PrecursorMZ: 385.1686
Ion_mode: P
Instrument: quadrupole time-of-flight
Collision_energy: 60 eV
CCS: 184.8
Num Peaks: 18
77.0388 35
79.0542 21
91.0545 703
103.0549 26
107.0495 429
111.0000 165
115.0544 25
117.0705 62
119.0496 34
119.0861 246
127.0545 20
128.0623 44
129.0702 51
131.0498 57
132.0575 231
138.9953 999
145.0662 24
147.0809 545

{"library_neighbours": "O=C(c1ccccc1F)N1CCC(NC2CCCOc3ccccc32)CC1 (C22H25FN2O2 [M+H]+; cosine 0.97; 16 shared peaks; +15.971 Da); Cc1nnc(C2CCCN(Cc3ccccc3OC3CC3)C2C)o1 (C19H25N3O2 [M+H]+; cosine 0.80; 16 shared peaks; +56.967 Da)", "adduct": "[M+H]+", "formula": "C22H25ClN2O2", "fragments": "147.0809 C10H11O+; 138.9953 C7H4ClO+; 119.0861 C9H11+; 107.0495 C7H7O+; 91.0545 C7H7+", "smiles": "O=C(c1ccccc1Cl)N1CCC(NC2CCCOc3ccccc32)CC1"}
